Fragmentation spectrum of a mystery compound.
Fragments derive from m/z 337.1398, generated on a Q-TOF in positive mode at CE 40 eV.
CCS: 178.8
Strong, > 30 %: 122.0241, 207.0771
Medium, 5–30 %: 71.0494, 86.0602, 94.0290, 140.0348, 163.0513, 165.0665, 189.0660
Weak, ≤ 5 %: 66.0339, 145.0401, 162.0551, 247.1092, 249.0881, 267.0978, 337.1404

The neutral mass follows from [M+H]+ as 337.1398 - 1.0073 = 336.1325 Da.
My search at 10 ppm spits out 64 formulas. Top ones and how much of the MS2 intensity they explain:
C16H20N2O6 +1.2 ppm, 98%
C17H16N6O2 -2.8 ppm, 62%
C10H21N6O5P +4.2 ppm, 59%
C17H21FN2O2S +5.2 ppm, 64%
C14H17FN6O3 -6.2 ppm, 96%
Of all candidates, C16H20N2O6 explains the product ions best (+1.2 ppm, RDBE 8).
Fragment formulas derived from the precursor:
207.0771 C10H11N2O3+, loss of C6H10O3
189.0660 C10H9N2O2+, loss of C6H12O4
165.0665 C8H9N2O2+, loss of C8H12O4
140.0348 C6H6NO3+, loss of C10H15NO3
122.0241 C6H4NO2+, loss of C10H17NO4
94.0290 C5H4NO+, loss of C11H17NO5
71.0494 C4H7O+, loss of C12H14N2O5
Annotated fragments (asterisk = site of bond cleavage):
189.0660 *c1cc(C(=O)N2CCOCC2*)ccn1
122.0241 *Oc1cc(C(*)=O)ccn1
94.0290 *Oc1cc(*)ccn1
71.0494 *C1CCOC1
Our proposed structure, O=C(O)CC1COCCN1C(=O)c1ccnc(OC2CCOC2)c1, matches the formula C16H20N2O6.
